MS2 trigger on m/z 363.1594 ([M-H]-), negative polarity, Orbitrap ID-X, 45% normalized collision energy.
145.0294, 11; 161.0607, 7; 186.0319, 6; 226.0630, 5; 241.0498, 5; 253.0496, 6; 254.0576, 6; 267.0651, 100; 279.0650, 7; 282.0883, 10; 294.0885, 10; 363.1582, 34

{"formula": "C23H24O4", "class": "Benzene and substituted derivatives / Benzophenones", "np_class": "Polyketides; Phloroglucinols", "name": "Clusiacyclol A", "smiles": "CC12CCC3C1C(c1c(cc(O)c(C(=O)c4ccccc4)c1O)O2)C3(C)C", "reported_from": "Clusia multiflora"}
